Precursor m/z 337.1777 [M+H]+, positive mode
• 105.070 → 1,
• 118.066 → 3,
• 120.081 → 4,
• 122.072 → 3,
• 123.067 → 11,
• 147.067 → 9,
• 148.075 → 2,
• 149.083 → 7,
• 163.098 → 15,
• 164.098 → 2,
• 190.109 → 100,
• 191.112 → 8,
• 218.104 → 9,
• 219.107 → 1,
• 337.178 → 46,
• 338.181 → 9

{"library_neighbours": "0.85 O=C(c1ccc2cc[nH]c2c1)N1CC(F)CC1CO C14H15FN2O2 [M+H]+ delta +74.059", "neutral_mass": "336.1699", "formula": "C18H20N6O", "precursor_ion": "C18H21N6O+", "smiles": "Cc1nc(NC(C)C(=O)N2Cc3ccccc3C2)c2cnn(C)c2n1", "name": "(2S)-1-(2,3-dihydro-1H-isoindol-2-yl)-2-({1,6-dimethyl-1H-pyrazolo[3,4-d]pyrimidin-4-yl}amino)propan-1-one", "instrument": "Bruker timsTOF Pro 2", "collision_energy": "20/40/60 eV combined", "ccs": "190.9"}
